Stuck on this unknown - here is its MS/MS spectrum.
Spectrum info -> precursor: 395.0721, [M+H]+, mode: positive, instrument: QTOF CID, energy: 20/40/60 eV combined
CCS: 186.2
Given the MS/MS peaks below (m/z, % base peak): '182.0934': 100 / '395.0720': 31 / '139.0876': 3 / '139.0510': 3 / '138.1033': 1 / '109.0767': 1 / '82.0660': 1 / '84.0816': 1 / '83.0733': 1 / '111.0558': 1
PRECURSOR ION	C16H20BrN4O3+
FRAGMENTS	182.0934 C8H12N3O2+
FORMULA	C16H19BrN4O3
RDBE	9
GROUPS	amide, tertiary amine, benzene ring, piperidine, aryl bromide
SMILES	Cc1ccc(NC(=O)CN2CCCC(c3n[nH]c(=O)o3)C2)c(Br)c1
NAME	N-(2-bromo-4-methylphenyl)-2-[3-(5-oxo-4,5-dihydro-1,3,4-oxadiazol-2-yl)piperidin-1-yl]acetamide
